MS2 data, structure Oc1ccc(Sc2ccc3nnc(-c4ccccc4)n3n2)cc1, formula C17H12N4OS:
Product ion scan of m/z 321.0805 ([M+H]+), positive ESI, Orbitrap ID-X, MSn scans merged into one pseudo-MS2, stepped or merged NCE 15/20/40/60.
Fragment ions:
51.0229 0.05
67.0290 0.08
79.0290 0.07
81.0333 0.05
92.0494 0.07
95.0491 0.10 = C6H7O+
97.0105 0.09 = C5H5S+
104.0494 0.20
119.0603 0.23
125.0054 0.23 = C6H5OS+
197.0821 1.00 = C11H9N4+
321.0803 0.16 = C17H13N4OS+
